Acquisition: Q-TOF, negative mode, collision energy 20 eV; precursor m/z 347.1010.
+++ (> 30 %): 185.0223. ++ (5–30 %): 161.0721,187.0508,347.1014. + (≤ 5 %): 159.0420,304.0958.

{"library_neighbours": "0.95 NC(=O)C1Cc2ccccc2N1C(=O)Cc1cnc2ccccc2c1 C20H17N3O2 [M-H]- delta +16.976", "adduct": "[M-H]-", "formula": "C18H15F3N2O2", "fragments": "187.0508 C10H7N2O2-; 185.0223 C9H4F3O-; 161.0721 C9H9N2O-", "rdbe": "11", "smiles": "NC(=O)C1Cc2ccccc2N1C(=O)Cc1ccc(C(F)(F)F)cc1", "name": "(2S)-1-{2-[4-(trifluoromethyl)phenyl]acetyl}-2,3-dihydro-1H-indole-2-carboxamide"}
